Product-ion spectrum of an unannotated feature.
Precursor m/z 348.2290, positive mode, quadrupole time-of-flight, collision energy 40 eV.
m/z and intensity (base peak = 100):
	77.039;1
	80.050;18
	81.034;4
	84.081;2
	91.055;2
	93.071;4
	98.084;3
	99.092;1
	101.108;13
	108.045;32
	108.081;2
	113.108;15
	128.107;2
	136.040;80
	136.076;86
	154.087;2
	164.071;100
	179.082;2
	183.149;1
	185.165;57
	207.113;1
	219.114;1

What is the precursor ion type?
[M+H]+
Empirical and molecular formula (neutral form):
C19H29N3O3
Structure, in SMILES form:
CCOc1cccc(CC(=O)N2CCN(C3CCOCC3)CC2C)n1
